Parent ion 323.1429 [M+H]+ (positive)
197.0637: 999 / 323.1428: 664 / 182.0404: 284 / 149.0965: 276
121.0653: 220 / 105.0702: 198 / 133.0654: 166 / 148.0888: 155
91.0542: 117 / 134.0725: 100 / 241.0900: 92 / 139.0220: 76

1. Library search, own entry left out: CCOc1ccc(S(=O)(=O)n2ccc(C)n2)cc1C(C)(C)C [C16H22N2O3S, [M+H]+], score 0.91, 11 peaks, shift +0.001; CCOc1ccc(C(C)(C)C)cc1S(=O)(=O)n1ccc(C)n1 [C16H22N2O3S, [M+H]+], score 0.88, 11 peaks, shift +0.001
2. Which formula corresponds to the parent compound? C16H22N2O3S
3. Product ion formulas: 197.0637 C10H13O2S+; 182.0404 C9H10O2S+; 149.0965 C10H13O+
4. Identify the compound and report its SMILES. CCOc1ccc(S(=O)(=O)n2cnc(C)c2)cc1C(C)(C)C
5. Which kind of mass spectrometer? Bruker timsTOF Pro 2
6. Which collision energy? stepped 20/40/60 eV
7. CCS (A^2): 178.7
